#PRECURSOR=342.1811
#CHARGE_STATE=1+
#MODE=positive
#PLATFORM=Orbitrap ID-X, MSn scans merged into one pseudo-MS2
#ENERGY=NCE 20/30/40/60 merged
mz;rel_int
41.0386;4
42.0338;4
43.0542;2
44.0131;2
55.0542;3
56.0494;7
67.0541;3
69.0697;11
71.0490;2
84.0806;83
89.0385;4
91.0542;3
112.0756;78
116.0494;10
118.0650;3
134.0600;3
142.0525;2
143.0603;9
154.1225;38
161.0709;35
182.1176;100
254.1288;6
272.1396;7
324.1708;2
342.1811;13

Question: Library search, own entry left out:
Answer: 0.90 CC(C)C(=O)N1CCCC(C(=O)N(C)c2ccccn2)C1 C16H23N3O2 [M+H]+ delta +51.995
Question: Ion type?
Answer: [M+H]+
Question: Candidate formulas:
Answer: C19H23N3O3 (-0.3 ppm), C10H25FN7O3P (-0.7 ppm), C11H25ClFN7O2 (-1.2 ppm), C16H27ClF3NO (+1.5 ppm); 19 CHNOPSFCl formulas within 5 ppm
Question: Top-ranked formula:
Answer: C19H23N3O3
Question: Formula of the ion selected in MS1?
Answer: C19H24N3O3+
Question: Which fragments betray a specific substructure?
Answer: 84.0806 = tetrahydropyridinium (piperidine type)
Question: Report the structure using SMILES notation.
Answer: CCCC(=O)N1CCCC(C(=O)Nc2cccc3c(=O)[nH]ccc23)C1
